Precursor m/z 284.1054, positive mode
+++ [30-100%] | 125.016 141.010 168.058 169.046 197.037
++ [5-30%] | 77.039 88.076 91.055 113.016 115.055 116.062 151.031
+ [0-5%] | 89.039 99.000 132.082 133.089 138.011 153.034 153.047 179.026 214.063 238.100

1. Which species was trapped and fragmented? [M+H]+
2. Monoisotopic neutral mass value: 283.0975
3. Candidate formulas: C14H18ClNO3 (+2.1 ppm), C9H19Cl2N5O (+5.1 ppm), C7H12F3N7O2 (-8.2 ppm), C15H13N3O3 (+8.6 ppm), C7H14F5N3O3 (+9.2 ppm); 30 CHNOPSFCl formulas within 10 ppm
4. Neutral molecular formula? C14H18ClNO3
5. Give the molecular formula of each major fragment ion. 197.037 C10H10ClO2+, 168.058 C9H11ClN+, 141.010 C7H6ClO+, 125.016 C7H6Cl+, 77.039 C6H5+
6. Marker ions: 125.016 = chlorobenzyl, 77.039 = phenyl
7. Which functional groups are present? carboxylic acid, amide, benzene ring, aryl chloride
8. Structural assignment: CCC(NC(=O)C(C)C)(C(=O)O)c1ccc(Cl)cc1
9. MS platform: Bruker timsTOF Pro 2
10. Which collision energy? 20/40/60 eV combined
